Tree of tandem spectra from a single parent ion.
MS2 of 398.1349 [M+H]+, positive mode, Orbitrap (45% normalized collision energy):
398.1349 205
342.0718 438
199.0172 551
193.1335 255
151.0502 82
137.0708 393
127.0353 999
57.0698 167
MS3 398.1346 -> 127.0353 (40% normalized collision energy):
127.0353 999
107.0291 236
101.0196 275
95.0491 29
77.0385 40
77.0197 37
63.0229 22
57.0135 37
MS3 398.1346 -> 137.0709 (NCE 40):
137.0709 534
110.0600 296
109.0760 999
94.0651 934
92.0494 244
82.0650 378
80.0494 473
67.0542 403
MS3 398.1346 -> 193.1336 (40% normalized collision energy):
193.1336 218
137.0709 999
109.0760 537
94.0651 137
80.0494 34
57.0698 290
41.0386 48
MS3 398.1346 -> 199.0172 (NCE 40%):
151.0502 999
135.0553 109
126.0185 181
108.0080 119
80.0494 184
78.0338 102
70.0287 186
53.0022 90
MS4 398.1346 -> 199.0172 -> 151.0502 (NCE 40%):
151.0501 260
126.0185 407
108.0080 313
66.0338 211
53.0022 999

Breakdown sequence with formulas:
C18H22F2N3O3S+ -(C11H17N3O3S)-> C7H5F2+
C18H22F2N3O3S+ -(C11H13F2NO2S)-> C7H9N2O+
C18H22F2N3O3S+ -(C7H5F2NO2S)-> C11H17N2O+
C18H22F2N3O3S+ -(C11H15F2N)-> C7H7N2O3S+ -(OS)-> C7H7N2O2+
{"formula": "C18H21F2N3O3S", "smiles": "CC(C)CN1CCn2cc(S(=O)(=O)NCc3ccc(F)cc3F)cc2C1=O"}
